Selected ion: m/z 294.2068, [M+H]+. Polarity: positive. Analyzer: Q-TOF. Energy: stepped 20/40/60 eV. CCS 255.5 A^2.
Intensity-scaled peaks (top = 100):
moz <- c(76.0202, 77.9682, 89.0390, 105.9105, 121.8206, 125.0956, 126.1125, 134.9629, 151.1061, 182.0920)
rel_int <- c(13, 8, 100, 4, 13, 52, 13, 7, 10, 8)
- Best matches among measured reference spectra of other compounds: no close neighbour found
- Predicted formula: C17H27NO3
- Which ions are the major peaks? 182.0920 C10H14O3+, 125.0956 C8H13O+, 89.0390 C7H5+
- Unsaturation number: 5
- Which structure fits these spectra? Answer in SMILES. O=C(NCC(O)(C1CC1)C1CC1)C1CCOC2(CCC2)C1
